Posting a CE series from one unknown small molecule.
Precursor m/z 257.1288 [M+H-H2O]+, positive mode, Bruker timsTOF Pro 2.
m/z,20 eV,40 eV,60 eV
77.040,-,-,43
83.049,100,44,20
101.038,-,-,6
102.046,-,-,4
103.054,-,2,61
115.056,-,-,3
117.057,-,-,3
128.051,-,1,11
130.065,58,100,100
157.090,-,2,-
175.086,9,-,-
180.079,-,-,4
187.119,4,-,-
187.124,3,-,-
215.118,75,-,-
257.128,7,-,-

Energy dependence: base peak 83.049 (C5H7O+) at low CE -> 130.065 (C9H8N+) at high CE.
Formula: C15H18N2O3
Smiles: c1cc2ccccc2n1CC(=O)NC(C)(C)CC(=O)O
Name: 3-[2-(1H-indol-1-yl)acetamido]-3-methylbutanoic acid
